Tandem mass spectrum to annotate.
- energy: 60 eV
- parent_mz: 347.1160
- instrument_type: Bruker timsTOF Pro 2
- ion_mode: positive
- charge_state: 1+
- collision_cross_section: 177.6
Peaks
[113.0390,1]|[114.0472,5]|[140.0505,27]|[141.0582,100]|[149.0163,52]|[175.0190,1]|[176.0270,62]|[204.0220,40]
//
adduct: [M+H]+
fragments: 204.0220 C11H7ClNO+; 176.0270 C10H7ClN+; 141.0582 C10H7N+; 140.0505 C10H6N+
formula: C18H19ClN2O3
groups: carboxylic acid, amide, benzene ring, pyridine, piperidine, aryl chloride
name: 1-(6-chloro-2-methylquinoline-8-carbonyl)-6-methylpiperidine-3-carboxylic acid
smiles: CC1CCC(C(=O)O)CN1C(=O)c1cc(Cl)cc2ccc(C)nc12
